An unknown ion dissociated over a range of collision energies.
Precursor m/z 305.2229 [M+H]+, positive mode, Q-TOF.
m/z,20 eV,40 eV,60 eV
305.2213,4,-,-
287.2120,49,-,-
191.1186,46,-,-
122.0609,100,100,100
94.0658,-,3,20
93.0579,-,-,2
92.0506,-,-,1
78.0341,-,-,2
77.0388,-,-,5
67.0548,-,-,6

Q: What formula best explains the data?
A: C18H28N2O2
Q: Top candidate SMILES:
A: Cc1ccc(C(=O)N2CCCC2C2CCCCC2(C)O)n1C
Q: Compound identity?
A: 2-[1-(1,5-dimethyl-1H-pyrrole-2-carbonyl)pyrrolidin-2-yl]-1-methylcyclohexan-1-ol
